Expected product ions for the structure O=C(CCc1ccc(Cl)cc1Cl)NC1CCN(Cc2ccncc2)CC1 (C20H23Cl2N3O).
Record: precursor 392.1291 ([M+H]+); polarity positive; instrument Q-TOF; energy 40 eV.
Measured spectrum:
{80.0502, 10}
{92.0502, 8}
{96.0816, 7}
{121.0769, 7}
{172.9925, 10}
{175.1239, 100}
{270.0455, 7}
